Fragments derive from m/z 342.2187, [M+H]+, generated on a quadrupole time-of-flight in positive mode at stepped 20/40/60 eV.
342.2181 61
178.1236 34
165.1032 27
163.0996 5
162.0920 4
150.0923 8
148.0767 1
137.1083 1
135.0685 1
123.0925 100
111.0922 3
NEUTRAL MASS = 341.2103
CANDIDATE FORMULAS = C10H28FN9OS (-2.1 ppm), C20H27N3O2 (+3.2 ppm), C17H31ClF3N (+5.0 ppm); 27 CHNOPSFCl formulas within 10 ppm
FORMULA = C20H27N3O2
SMILES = COc1ccc(C)c2c1N(C(=O)CCc1c(C)nn(C)c1C)CCC2
